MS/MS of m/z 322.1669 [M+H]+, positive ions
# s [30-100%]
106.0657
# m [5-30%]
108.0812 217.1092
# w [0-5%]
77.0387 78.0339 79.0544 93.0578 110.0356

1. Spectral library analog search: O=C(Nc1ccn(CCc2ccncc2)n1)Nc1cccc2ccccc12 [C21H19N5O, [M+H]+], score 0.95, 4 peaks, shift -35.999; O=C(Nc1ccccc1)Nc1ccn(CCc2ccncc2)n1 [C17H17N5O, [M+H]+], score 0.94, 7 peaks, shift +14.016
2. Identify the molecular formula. C18H19N5O
3. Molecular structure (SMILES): Cc1ccc(NC(=O)Nc2ccn(CCc3ccncc3)n2)cc1
4. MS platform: Bruker timsTOF Pro 2
5. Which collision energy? 20/40/60 eV combined
6. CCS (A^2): 177.5
